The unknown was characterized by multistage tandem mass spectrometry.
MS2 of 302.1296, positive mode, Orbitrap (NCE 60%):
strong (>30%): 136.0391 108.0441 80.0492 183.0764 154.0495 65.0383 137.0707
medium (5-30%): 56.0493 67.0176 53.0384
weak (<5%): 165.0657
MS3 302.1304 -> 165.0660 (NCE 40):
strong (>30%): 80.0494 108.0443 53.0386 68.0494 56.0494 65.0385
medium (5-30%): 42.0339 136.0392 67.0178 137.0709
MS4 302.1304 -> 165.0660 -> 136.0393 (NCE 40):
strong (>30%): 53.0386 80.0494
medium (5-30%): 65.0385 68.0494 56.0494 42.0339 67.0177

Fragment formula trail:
C16H17FN3O2+ -(C8H8FN)-> C8H9N2O2+ -(CH3N)-> C7H6NO2+
Q: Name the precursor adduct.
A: [M+H]+
Q: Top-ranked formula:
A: C16H16FN3O2
Q: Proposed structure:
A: Cc1nn(C)c(=O)c(C(=O)N2CCc3cccc(F)c32)c1C
